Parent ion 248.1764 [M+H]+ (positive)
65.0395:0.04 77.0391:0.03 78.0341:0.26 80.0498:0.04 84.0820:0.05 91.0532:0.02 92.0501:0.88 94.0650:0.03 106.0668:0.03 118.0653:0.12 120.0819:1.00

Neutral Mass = 247.1685
Formula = C14H21N3O
Fragments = 120.0819 C8H10N+; 118.0653 C8H8N+; 106.0668 C7H8N+; 92.0501 C6H6N+; 84.0820 C5H10N+; 80.0498 C5H6N+; 78.0341 C5H4N+; 65.0395 C5H5+
Diagnostic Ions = 84.0820 = tetrahydropyridinium (piperidine type)
Rdbe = 6
Smiles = C1CCN(C(=O)CCCc2ccccn2)CC1N
Instrument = Bruker timsTOF Pro 2
Collision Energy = 60 eV
Ccs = 156.0
